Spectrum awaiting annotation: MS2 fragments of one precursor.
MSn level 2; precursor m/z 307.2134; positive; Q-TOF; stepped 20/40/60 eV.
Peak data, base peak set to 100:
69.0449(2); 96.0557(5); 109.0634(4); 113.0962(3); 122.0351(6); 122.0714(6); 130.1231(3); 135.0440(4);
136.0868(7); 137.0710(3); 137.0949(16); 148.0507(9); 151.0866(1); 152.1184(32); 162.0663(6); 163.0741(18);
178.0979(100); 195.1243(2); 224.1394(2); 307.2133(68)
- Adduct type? [M+H]+
- From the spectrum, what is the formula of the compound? C16H26N4O2
- Canonical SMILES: CC(NC(=O)Nc1cnc(C(C)(C)C)nc1)C1CCOCC1
